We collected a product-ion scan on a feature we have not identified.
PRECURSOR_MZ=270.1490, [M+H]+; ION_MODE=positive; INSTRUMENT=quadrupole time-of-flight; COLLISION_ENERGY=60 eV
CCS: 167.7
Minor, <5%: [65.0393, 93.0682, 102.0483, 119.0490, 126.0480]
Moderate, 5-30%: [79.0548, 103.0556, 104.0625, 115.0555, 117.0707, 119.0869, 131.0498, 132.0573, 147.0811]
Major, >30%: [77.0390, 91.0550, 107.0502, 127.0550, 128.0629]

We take [M+H]+, so the intact neutral weighs 270.1490 - 1.0073 = 269.1417 Da.
Formula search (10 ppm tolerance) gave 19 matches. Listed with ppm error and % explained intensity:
C17H19NO2 +0.5 ppm, 100%
C10H19N7S -2.0 ppm, 83%
C14H20FNO3 -3.7 ppm, 68%
C10H16FN7O +6.3 ppm, 92%
C15H18F3N +9.6 ppm, 69%
The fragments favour C17H19NO2 (+0.5 ppm; RDBE 9).
Peak-by-peak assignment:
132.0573 C9H8O+, loss of C8H12NO
131.0498 C9H7O+, loss of C8H13NO
128.0629 C10H8+, loss of C7H12NO2
127.0550 C10H7+, loss of C7H13NO2
117.0707 C9H9+, loss of C8H11NO2
107.0502 C7H7O+, loss of C10H13NO; hydroxybenzyl
104.0625 C8H8+, loss of C9H12NO2
91.0550 C7H7+, loss of C10H13NO2; benzyl/tropylium
77.0390 C6H5+, loss of C11H15NO2; phenyl
Which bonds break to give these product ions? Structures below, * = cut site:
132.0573 *Cc1ccc2c(c1)CCO2
131.0498 *Cc1ccc2c(c1)CCO2
107.0502 *c1cccc(CO)c1
91.0550 *Cc1cccc(*)c1
Solution: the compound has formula C17H19NO2 and SMILES OCc1cccc(NCCc2ccc3c(c2)CCO3)c1.
